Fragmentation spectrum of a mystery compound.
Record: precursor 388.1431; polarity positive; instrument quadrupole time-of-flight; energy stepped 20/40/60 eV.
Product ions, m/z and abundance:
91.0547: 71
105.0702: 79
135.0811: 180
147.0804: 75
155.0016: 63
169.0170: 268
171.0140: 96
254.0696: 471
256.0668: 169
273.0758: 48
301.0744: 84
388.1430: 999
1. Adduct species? [M+H]+
2. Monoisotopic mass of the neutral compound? 387.1350
3. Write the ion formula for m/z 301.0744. C16H14ClN2O2+
4. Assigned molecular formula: C20H22ClN3O3
5. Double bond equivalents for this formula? 11
6. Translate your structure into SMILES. O(C)c1cccc2c1CCN(c1ncc(C(=O)N3CCOCC3)cc1Cl)C2
7. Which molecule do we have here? 2-[3-chloro-5-(morpholine-4-carbonyl)pyridin-2-yl]-5-methoxy-1,2,3,4-tetrahydroisoquinoline
